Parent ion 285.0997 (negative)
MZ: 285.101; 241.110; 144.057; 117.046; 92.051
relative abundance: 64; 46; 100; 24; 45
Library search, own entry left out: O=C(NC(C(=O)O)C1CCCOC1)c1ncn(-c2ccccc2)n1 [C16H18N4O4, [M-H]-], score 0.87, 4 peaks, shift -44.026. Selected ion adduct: [M-H]-. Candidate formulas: C14H14N4O3 (+1.3 ppm), C12H16F2N4S (+2.1 ppm), C10H18F3N2O2P (+4.1 ppm); 32 CHNOPSFCl formulas within 10 ppm. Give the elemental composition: C14H14N4O3. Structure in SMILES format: n1(-c2ccccc2)ncc(C(=O)N2CCC(C(=O)O)C2)n1. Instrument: Bruker timsTOF Pro 2. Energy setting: 20 eV. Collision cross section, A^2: 176.1.
